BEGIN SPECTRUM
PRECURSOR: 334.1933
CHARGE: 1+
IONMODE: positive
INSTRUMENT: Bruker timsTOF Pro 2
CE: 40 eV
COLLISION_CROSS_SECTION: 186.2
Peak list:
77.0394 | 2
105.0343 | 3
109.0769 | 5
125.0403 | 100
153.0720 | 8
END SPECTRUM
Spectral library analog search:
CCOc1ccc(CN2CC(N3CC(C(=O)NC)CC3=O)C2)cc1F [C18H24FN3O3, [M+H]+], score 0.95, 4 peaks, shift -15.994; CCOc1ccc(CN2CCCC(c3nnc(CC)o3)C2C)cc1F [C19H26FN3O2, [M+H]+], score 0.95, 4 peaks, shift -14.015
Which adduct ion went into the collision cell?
[M+H]+
Which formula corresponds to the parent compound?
C18H24FN3O2
SMILES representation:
CCOc1ccc(CNC2CCOC2c2cnn(C)c2C)cc1F
